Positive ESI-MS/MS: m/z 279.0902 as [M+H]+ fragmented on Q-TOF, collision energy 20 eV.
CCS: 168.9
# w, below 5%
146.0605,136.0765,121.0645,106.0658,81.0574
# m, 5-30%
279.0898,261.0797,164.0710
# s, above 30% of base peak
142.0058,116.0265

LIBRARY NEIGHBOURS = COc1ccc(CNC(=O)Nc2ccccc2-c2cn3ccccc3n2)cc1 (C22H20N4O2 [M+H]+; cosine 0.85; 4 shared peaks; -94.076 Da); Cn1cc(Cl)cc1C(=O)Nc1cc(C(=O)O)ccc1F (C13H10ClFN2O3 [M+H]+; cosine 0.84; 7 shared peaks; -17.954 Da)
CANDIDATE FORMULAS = C14H15ClN2O2 (+2.6 ppm), C9H16Cl2N6 (+5.7 ppm), C7H12ClFN8O (+8.1 ppm); 39 CHNOPSFCl formulas within 10 ppm
FORMULA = C14H15ClN2O2
FRAGMENTS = 261.0797 C14H14ClN2O+; 164.0710 C9H10NO2+; 146.0605 C9H8NO+; 142.0058 C6H5ClNO+; 116.0265 C5H7ClN+
GROUPS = amide; alcohol; benzene ring; aryl chloride
SMILES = Cn1cc(Cl)cc1C(=O)Nc1ccc(CCO)cc1
